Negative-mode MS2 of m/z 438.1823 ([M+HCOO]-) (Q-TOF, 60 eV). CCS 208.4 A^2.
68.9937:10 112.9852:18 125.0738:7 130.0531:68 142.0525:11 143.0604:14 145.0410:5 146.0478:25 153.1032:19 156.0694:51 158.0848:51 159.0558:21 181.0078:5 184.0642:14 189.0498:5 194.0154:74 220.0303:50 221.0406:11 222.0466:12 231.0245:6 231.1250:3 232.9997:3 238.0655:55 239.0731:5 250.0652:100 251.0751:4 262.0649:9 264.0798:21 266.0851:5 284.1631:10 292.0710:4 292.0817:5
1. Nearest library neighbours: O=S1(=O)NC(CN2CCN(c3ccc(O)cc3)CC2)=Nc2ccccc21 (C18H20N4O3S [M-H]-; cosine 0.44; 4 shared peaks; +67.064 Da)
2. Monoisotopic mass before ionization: 393.1835
3. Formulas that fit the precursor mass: C18H27N5O3S (+1.6 ppm), C17H30Cl2FN5 (-5.4 ppm), C20H25F2N3O3 (-5.9 ppm), C22H29ClFNO2 (-7.6 ppm); 79 CHNOPSFCl formulas within 10 ppm
4. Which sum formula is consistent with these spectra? C18H27N5O3S
5. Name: 3-[5-(dimethylsulfamoyl)-1-methyl-1H-1,3-benzodiazol-2-yl]-N-[(pyrrolidin-2-yl)methyl]propanamide
6. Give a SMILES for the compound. c1(S(=O)(=O)N(C)C)ccc2c(c1)nc(CCC(=O)NCC1CCCN1)n2C
